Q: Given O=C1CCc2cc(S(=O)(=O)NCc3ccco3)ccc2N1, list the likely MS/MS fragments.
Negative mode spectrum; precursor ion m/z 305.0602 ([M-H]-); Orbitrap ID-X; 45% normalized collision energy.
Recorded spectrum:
63.9619; 15 O2S- | 64.9697; 70 HO2S- | 67.0183; 9 C4H3O- | 144.0447; 17 C9H6NO- | 145.0525; 9 C9H7NO- | 146.0603; 100 C9H8NO- | 160.0064; 5 C5H6NO3S- | 160.0634; 33 | 161.0474; 16 | 161.0713; 6 | 173.0711; 16 | 209.0143; 9 C9H7NO3S- | 210.0220; 62 C9H8NO3S- | 225.0330; 27 C9H9N2O3S- | 237.0329; 9 C10H9N2O3S- | 305.0591; 23 C14H13N2O4S-
